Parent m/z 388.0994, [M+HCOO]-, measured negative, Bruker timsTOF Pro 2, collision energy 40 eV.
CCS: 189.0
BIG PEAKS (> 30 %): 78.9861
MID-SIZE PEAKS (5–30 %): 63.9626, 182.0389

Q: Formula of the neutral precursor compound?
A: C16H22ClNO3S
Q: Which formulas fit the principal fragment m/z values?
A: 182.0389 C9H9ClNO-, 78.9861 CH3O2S-, 63.9626 O2S-
Q: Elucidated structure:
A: CS(=O)(=O)C1CCCCC1NC(=O)CCc1ccc(Cl)cc1
